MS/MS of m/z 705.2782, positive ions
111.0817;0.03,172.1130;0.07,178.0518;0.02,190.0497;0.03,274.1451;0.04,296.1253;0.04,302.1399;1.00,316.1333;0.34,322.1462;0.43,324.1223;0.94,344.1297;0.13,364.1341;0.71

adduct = [2M+Na]+
formula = C17H21F2NO4
smiles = COc1cccc(C(=O)N2CCC3(CCCOC3)C2)c1OC(F)F
instrument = Bruker timsTOF Pro 2
collision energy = 60 eV
ccs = 260.5
